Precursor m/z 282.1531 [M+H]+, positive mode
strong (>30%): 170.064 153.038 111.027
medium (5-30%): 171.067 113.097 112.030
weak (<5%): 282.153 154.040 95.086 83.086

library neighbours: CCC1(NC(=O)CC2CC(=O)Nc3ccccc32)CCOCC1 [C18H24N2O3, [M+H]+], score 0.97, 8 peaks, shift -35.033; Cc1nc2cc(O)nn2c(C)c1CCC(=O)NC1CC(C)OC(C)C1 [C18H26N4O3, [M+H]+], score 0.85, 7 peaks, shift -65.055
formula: C15H23NO2S
precursor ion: C15H24NO2S+
smiles: CCC1(NC(=O)CCc2ccc(C)s2)CCOCC1
instrument: Bruker timsTOF Pro 2
collision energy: 20 eV
